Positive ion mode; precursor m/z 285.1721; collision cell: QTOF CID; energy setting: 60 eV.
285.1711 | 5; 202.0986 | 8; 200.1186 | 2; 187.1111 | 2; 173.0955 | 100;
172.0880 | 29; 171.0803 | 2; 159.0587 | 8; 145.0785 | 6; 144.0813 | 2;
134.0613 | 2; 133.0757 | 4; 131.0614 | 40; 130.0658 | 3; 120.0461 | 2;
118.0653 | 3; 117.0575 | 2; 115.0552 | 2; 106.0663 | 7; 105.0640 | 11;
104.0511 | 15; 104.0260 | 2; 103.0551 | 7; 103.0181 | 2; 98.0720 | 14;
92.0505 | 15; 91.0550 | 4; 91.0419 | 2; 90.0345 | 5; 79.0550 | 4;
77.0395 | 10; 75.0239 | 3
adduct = [M+H]+
candidate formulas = C8H22ClFN8 (+2.9 ppm), C16H20N4O (+3.9 ppm), C8H24N6O3S (+6.2 ppm), C13H24N4OS (-7.9 ppm), C15H24O5 (+8.6 ppm); 16 CHNOPSFCl formulas within 10 ppm
formula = C16H20N4O
precursor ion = C16H21N4O+
fragments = 173.0955 C12H13O+; 172.0880 C10H10N3+; 104.0511 C7H6N+
diagnostic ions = 77.0395 = phenyl
smiles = Cc1nc(C)n(-c2ccc(C(=O)N3CCCCC3)cc2)n1
